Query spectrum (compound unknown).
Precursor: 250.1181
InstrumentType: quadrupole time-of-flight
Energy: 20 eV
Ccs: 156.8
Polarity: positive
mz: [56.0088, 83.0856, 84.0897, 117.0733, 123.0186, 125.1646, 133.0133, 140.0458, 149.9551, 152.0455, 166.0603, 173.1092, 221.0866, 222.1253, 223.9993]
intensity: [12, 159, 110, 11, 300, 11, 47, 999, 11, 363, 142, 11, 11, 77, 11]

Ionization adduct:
[M+H-H2O]+
Neutral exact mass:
267.1219
Calculated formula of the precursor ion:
C12H16N3O3+
Peak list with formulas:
166.0603 C7H8N3O2+; 152.0455 C6H6N3O2+; 140.0458 C5H6N3O2+; 123.0186 C5H3N2O2+; 83.0856 C6H11+
Suggest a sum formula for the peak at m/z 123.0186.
C5H3N2O2+
What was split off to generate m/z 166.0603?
C5H8O
Formula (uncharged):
C12H17N3O4
Rings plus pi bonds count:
6
Can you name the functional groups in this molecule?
carboxylic acid; amide
Which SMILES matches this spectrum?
CCC(CC)(CNC(=O)c1ccc(=O)[nH]n1)C(=O)O
